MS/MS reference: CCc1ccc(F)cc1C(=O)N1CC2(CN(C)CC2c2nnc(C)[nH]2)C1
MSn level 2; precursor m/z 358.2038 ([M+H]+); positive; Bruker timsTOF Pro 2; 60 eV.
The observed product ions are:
tall, > 30 %: 103.055 [C8H7+],133.045 [C9H6F+],109.045 [C7H6F+],151.056 [C9H8FO+],77.039,136.087 [C7H10N3+]
medium, 5–30 %: 123.061 [C8H8F+],148.087 [C8H10N3+]
